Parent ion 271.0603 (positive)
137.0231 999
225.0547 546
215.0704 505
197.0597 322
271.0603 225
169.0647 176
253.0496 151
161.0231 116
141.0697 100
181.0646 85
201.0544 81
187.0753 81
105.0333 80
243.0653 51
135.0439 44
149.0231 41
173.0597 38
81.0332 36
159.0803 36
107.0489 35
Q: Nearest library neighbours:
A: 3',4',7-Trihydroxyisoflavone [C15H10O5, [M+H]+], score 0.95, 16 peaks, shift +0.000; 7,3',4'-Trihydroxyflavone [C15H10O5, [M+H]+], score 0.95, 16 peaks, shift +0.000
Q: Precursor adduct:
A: [M+H]+
Q: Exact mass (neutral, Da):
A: 270.0528
Q: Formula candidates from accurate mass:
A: C11H6F4N4 (+0.6 ppm), C15H10O5 (+0.7 ppm), C16H14S2 (-2.5 ppm), C8H7F5N4O (-3.6 ppm), C16H6N4O (-4.2 ppm); 19 CHNOPSFCl formulas within 5 ppm
Q: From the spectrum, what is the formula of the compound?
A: C15H10O5
Q: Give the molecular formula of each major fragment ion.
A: 225.0547 C14H9O3+; 215.0704 C13H11O3+; 137.0231 C7H5O3+
Q: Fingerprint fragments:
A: 105.0333 = benzoyl
Q: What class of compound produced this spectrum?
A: Phenylpropanoids and polyketides / Aurone flavonoids
Q: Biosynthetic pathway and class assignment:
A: Shikimates and Phenylpropanoids > Flavonoids
Q: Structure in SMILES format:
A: c1cc2c(cc1O)OC(=Cc1ccc(O)c(O)c1)C2=O
Q: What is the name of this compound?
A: Sulfuretin
Q: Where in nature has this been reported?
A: Toxicodendron vernicifluum, Dalbergia odorifera, Astragalus microcephalus, Dipteryx odorata and others
Q: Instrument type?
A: Orbitrap ID-X
Q: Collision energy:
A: NCE 45
